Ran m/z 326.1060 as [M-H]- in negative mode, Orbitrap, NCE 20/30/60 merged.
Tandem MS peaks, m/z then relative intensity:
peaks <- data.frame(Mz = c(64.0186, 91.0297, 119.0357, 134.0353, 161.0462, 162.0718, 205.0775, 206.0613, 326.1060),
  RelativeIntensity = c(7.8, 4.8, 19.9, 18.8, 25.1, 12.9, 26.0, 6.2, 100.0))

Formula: C15H21NO5S
Rdbe: 6
Smiles: COc1ccc(OCC(=O)N(C)C2(C)CCS(=O)(=O)C2)cc1
